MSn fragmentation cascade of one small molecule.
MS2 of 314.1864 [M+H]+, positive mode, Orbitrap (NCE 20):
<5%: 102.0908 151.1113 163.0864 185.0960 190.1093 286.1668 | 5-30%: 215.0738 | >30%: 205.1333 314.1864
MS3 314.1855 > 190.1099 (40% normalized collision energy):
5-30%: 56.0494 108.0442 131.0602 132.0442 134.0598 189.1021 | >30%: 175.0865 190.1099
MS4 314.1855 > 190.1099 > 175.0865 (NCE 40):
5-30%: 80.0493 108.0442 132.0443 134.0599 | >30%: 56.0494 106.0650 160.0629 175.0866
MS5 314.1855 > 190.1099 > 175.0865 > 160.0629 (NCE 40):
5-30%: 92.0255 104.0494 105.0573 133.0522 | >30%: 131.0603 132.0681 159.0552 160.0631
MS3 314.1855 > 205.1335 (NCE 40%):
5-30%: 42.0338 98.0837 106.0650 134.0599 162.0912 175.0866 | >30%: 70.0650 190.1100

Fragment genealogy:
C18H24N3O2+ -(C7H10NO)-> C11H14N2O+ -(CH3)-> C10H11N2O+ -(CH3)-> C9H8N2O+
C18H24N3O2+ -(C6H7NO)-> C12H17N2O+
Identify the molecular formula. C18H23N3O2. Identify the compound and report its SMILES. COc1ccccc1N1CCN(Cc2cc(C3CC3)on2)CC1.
